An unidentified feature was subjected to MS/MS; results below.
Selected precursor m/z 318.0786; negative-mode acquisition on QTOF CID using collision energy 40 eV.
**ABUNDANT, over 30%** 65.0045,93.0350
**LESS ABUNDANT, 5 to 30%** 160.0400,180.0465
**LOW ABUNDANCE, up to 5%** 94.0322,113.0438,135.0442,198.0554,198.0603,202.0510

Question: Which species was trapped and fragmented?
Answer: [M-H]-
Question: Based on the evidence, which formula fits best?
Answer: C16H14FNO5
Question: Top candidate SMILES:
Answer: O=C(c1ccc(Oc2ccccc2)o1)N1CCC(F)(C(=O)O)C1
